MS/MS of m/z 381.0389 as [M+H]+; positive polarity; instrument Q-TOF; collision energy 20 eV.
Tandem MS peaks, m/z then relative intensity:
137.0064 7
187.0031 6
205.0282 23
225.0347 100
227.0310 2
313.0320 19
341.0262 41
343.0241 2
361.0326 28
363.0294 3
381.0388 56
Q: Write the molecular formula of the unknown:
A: C16H11ClF2N4OS
Q: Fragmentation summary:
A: 361.0326 C16H11ClFN4OS+, 341.0262 C16H10ClN4OS+, 187.0031 C8H5F2OS+, 137.0064 C7H5OS+
Q: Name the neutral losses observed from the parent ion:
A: FH (hydrogen fluoride) to 361.0326
Q: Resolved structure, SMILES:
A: O=C(Nc1ccn(-c2ncccc2Cl)n1)c1ccccc1SC(F)F
